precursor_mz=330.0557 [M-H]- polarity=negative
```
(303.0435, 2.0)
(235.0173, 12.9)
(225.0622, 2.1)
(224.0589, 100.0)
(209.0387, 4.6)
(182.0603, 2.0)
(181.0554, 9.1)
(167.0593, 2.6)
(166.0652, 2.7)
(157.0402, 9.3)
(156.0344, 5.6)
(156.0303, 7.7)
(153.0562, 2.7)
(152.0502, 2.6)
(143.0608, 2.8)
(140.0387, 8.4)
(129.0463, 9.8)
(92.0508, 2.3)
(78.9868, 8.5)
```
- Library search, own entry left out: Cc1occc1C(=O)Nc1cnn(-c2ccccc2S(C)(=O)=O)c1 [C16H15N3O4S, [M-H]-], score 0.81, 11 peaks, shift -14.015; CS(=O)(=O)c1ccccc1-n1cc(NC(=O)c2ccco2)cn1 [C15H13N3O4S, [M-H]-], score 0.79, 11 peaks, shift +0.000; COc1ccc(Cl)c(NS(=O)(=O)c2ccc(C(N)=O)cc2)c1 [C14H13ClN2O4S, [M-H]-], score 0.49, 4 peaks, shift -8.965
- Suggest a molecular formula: C15H13N3O4S
- What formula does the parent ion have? C15H12N3O4S-
- Translate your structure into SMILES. CS(=O)(=O)c1ccccc1-n1cc(NC(=O)c2ccoc2)cn1
- MS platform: Bruker timsTOF Pro 2
- Collision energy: 40 eV
- CCS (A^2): 177.6
